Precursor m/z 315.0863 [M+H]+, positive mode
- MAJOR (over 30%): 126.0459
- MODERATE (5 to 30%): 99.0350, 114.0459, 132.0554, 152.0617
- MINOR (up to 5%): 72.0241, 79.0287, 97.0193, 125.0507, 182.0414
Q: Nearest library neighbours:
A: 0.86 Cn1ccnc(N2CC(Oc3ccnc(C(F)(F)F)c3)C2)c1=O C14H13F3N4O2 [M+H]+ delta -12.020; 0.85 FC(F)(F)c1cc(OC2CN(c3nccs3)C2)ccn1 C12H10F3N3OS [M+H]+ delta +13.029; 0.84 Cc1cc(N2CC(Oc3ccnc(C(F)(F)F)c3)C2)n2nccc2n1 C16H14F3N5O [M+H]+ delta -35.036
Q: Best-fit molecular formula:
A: C13H10F4N4O
Q: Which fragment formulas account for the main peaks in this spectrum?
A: 152.0617 C7H7FN3+, 126.0459 C5H5FN3+, 99.0350 C4H4FN2+
Q: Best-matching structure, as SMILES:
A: C(F)(F)(F)c1cc(OC2CN(c3ncncc3F)C2)ccn1
Q: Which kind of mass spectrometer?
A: Orbitrap ID-X
Q: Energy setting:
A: NCE 60
